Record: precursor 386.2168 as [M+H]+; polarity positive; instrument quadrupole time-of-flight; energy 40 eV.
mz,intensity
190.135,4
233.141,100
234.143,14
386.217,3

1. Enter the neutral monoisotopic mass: 385.2089
2. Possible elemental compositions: C18H26F3N5O (+1.5 ppm), C15H30F3N5OS (-7.2 ppm), C17H34Cl2FN3O (+8.4 ppm); 49 CHNOPSFCl formulas within 10 ppm
3. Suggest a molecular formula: C18H26F3N5O
4. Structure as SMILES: Cc1cc(N2CCC(NC(=O)N3CCC(C(F)(F)F)CC3)CC2)nc(C)n1
